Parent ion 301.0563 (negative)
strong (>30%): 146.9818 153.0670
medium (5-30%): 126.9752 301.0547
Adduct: [M-H]-
Neutral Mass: 302.0634
Formula: C13H13ClF2N2O2
Precursor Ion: C13H12ClF2N2O2-
Smiles: O=C1CCCC(CNC(=O)c2cc(F)c(Cl)cc2F)N1
Name: 4-chloro-2,5-difluoro-N-{[(2R)-6-oxopiperidin-2-yl]methyl}benzamide
Instrument: Bruker timsTOF Pro 2
Collision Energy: 20 eV
Ccs: 167.9
